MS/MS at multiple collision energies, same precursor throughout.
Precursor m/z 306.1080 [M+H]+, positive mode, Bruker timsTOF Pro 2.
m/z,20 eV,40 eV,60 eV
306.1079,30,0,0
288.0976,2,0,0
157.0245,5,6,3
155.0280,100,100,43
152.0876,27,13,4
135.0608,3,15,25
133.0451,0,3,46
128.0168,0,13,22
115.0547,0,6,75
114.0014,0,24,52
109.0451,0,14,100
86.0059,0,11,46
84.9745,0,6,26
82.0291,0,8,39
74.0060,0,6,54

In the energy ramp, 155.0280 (C6H7N2OS+) starts as the base peak and 109.0451 (C7H6F+) ends as it.
1. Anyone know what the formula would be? C15H16FN3OS
2. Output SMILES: Fc1cccc(C2CC2NC(=O)c2c(C)nsc2NC)c1
